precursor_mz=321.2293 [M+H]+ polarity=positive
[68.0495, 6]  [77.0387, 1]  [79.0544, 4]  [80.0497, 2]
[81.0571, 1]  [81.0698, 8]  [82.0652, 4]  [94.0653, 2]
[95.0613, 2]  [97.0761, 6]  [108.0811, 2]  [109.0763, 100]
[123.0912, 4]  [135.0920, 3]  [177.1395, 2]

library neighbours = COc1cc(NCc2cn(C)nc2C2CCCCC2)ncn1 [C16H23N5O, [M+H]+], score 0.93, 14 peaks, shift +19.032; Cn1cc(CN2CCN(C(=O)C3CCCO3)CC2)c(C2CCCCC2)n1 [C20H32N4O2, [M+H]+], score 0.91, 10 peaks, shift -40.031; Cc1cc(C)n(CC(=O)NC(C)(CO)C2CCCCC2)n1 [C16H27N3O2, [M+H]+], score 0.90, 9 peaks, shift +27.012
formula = C17H28N4O2
groups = amide; methoxy; tertiary amine; pyrrolidine; pyrazole
smiles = COC1CC(C(N)=O)N(Cc2cn(C)nc2C2CCCCC2)C1
instrument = Bruker timsTOF Pro 2
collision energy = 60 eV
ccs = 180.1
